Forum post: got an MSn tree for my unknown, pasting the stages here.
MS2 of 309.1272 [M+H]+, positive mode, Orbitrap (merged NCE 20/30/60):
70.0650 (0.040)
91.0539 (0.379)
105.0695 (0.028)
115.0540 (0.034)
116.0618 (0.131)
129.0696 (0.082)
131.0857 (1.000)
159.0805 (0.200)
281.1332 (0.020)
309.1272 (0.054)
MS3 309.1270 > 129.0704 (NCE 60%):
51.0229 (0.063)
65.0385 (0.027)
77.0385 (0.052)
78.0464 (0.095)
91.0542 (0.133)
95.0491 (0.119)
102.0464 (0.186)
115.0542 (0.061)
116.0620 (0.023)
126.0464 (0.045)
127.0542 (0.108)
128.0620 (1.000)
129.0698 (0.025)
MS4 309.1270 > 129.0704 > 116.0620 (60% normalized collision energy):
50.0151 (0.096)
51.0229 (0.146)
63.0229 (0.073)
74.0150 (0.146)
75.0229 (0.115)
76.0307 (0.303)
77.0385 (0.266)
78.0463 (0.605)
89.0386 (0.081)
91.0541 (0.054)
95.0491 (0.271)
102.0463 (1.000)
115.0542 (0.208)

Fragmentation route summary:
C15H21N2O3S+ -(C5H12N2O3S)-> C10H9+ -(CH)-> C9H8+
FORMULA: C15H20N2O3S
SMILES: Cc1cccc(C2(C(=O)N3CCC(S(N)(=O)=O)C3)CC2)c1
